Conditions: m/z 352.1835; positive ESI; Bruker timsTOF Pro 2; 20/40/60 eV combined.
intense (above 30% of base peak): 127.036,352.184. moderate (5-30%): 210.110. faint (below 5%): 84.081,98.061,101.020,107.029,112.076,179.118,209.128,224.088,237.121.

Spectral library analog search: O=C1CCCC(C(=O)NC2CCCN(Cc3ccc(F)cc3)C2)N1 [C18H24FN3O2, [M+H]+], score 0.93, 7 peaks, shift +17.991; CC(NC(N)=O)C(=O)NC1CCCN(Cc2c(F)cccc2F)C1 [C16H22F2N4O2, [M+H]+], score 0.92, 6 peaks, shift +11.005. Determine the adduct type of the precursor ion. [M+H]+. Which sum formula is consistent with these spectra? C18H23F2N3O2. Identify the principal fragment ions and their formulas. 210.110 C12H14F2N+; 127.036 C7H5F2+; 112.076 C6H10NO+. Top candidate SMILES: O=C1CCCC(C(=O)NC2CCCN(Cc3ccc(F)cc3F)C2)N1.
